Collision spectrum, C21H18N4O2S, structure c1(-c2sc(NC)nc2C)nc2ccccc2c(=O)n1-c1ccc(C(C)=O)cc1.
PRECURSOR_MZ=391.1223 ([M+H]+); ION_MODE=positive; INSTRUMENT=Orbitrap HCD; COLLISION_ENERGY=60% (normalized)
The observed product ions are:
43.0177 → 23.6 (C2H3O+), 91.0538 → 23.1 (C7H7+), 221.0705 → 62.3 (C14H9N2O+), 259.0860 → 74.5, 260.0939 → 100.0, 263.0809 → 58.2 (C16H11N2O2+), 287.0812 → 35.6, 302.1046 → 50.8
